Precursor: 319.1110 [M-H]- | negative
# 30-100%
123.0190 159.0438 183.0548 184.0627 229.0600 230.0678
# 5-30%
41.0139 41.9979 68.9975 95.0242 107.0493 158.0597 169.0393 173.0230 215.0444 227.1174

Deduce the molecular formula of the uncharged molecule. C16H20N2O3S
Identify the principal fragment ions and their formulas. 184.0627 C11H8N2O-; 183.0548 C11H7N2O-; 123.0190 C5H3N2O2-
Deduced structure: CCCOc1ccc(Cc2c(O)nc(SC)[nH]c2=O)cc1C
Instrument: Orbitrap ID-X
Collision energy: 60% (normalized)
